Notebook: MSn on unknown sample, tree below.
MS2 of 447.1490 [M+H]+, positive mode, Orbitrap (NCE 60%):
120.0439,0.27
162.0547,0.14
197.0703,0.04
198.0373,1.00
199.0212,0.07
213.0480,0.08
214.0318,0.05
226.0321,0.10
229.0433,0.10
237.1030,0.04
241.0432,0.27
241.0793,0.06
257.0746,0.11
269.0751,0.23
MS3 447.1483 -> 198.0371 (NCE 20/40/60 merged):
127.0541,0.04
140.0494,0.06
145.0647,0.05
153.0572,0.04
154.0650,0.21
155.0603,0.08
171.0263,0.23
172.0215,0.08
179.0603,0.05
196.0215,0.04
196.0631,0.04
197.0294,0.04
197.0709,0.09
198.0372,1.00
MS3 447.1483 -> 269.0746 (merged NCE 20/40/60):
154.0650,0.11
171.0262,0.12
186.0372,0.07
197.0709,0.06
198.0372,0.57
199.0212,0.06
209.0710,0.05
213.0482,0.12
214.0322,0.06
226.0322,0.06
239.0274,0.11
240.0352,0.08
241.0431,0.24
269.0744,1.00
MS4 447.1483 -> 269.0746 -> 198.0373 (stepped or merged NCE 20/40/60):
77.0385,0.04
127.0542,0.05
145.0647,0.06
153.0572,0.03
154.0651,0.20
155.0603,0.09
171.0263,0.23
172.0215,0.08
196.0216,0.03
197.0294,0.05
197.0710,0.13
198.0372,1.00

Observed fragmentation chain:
C24H23N4O3S+ -(C12H15N3O3)-> C12H8NS+
C24H23N4O3S+ -(C9H10N2O2)-> C15H13N2OS+ -(C3H5NO)-> C12H8NS+
1. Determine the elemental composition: C24H22N4O3S
2. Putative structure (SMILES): CCN1C(=O)c2cccnc2Sc2cc(CNC(=O)c3ccc(NC(C)=O)cc3)ccc21
3. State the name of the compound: 4-ACETAMIDO-N-[(6-ETHYL-5-OXO-5,6-DIHYDROPYRIDO[2,3-B][1,5]BENZOTHIAZEPIN-9-YL)METHYL]BENZAMIDE
